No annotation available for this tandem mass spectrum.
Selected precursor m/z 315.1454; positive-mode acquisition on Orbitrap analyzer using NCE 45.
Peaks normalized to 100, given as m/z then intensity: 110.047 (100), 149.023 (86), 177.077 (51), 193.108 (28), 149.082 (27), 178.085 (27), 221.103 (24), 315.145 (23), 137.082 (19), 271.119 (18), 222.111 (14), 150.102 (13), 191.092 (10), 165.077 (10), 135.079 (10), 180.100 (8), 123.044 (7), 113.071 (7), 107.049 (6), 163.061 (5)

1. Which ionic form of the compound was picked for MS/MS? [M+H]+
2. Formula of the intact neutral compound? C16H18N4O3
3. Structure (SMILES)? O1CCN(c2ncc(NC(=O)COc3ccccc3)cn2)CC1
4. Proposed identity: N-[2-(MORPHOLIN-4-YL)PYRIMIDIN-5-YL]-2-PHENOXYACETAMIDE
